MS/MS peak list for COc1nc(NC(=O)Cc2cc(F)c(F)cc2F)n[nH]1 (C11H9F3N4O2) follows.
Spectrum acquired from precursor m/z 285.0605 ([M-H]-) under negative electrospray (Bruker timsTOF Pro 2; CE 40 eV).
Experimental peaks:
98.0236 | 29
113.0463 | 19
123.0051 | 5
150.9996 | 11
151.0057 | 3
171.0063 | 100
